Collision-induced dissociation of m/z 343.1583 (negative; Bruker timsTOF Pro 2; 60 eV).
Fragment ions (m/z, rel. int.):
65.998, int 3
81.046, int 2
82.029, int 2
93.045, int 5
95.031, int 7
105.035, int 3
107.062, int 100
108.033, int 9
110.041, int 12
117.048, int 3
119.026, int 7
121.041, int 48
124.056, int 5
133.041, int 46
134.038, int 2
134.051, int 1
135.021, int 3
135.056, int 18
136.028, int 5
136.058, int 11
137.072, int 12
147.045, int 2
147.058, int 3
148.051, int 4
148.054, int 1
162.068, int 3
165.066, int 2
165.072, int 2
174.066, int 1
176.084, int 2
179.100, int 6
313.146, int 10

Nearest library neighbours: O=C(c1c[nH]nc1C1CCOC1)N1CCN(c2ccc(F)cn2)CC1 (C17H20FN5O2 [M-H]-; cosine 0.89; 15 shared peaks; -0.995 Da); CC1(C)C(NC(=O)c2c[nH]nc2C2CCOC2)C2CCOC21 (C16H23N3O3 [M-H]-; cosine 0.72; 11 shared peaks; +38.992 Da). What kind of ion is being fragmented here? [M-H]-. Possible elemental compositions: C18H21FN4O2 (+2.1 ppm), C14H26F2O7 (+2.7 ppm), C10H26ClFN8S (-5.2 ppm), C14H17FN10 (+9.9 ppm); 56 CHNOPSFCl formulas within 10 ppm. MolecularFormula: C18H21FN4O2. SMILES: O=C(c1c[nH]nc1C1CCOC1)N1CCN(c2ccc(F)cc2)CC1.
